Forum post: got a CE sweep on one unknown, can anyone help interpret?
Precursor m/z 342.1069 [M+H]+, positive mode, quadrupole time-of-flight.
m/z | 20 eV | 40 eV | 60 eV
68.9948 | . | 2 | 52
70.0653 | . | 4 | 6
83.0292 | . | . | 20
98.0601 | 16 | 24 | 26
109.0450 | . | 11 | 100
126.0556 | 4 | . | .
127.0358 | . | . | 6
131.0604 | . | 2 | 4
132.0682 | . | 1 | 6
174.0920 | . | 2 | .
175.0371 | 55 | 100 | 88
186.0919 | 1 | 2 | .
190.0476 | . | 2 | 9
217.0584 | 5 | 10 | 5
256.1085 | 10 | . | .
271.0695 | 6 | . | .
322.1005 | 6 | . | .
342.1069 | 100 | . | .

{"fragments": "256.1085 C14H14N3O2+; 175.0371 C8H6F3O+; 98.0601 C5H8NO+; 68.9948 CF3+", "formula": "C15H14F3N3O3", "smiles": "CN1CC(c2nc(Cc3ccc(OC(F)(F)F)cc3)no2)CC1=O", "name": "1-methyl-4-(3-{[4-(trifluoromethoxy)phenyl]methyl}-1,2,4-oxadiazol-5-yl)pyrrolidin-2-one"}
